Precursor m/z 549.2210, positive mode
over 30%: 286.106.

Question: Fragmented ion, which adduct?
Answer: [2M+Na]+
Question: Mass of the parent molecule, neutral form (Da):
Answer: 263.1158
Question: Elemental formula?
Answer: C14H17NO4
Question: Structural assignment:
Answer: O=C(NC(C(=O)O)c1ccccc1)C1CCCOC1
Question: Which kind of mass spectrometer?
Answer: Bruker timsTOF Pro 2
Question: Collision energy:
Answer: 20/40/60 eV combined
Question: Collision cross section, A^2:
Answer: 228.3
